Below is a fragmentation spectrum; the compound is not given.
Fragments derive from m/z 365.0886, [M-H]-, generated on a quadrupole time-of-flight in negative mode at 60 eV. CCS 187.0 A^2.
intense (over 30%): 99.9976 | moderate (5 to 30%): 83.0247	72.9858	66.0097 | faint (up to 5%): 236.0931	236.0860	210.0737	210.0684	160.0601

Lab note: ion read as [M-H]-, so M = 365.0886 + 1.0073 = 366.0959 Da.
Accurate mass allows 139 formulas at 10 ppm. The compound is C19H15FN4OS (+2.2 ppm, 14 rings plus double bonds).
Breaking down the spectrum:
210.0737 C14H9FN-, loss of C5H5N3OS
99.9976 C2H2N3S-, loss of C17H12FNO
Fragment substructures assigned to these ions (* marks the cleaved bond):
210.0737 *c1c(-c2ccccc2)[nH]c2ccc(F)cc12
99.9976 *Nc1nncs1
It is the C19H15FN4OS compound drawn as O=C(CCc1c(-c2ccccc2)[nH]c2ccc(F)cc12)Nc1nncs1.
